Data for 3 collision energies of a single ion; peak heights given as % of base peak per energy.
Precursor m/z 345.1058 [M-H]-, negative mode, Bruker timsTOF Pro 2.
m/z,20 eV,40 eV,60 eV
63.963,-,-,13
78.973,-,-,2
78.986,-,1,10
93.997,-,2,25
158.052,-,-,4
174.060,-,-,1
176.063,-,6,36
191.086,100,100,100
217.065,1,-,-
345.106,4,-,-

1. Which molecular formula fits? C13H22N4O3S2
2. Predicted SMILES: CC(NC(=O)NC1CCCCC1NS(C)(=O)=O)c1nccs1
3. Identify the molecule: 1-(2-methanesulfonamidocyclohexyl)-3-[1-(1,3-thiazol-2-yl)ethyl]urea
